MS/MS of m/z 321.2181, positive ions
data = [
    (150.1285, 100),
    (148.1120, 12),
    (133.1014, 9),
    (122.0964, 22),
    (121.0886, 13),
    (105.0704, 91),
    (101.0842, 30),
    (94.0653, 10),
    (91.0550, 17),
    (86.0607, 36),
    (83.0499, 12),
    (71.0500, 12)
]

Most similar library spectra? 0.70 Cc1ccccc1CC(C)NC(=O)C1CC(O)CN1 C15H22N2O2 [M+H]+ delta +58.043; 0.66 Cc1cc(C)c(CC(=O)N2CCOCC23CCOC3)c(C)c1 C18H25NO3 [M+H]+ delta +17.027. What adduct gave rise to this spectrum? [M+H]+. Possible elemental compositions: C11H28N8OS (+0.5 ppm), C16H33O4P (-2.6 ppm), C18H28N2O3 (+2.6 ppm), C17H33ClO3 (-3.1 ppm), C13H29ClN6O (+5.3 ppm); 15 CHNOPSFCl formulas within 10 ppm. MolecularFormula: C18H28N2O3. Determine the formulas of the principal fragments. 150.1285 C10H16N+; 122.0964 C8H12N+; 105.0704 C8H9+; 101.0842 C5H11NO+; 86.0607 C4H8NO+. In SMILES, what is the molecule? CCc1cccc(CC)c1NC(=O)CN(C)C1(CO)CCOC1. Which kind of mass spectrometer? Bruker timsTOF Pro 2. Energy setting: 60 eV. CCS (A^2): 175.4.
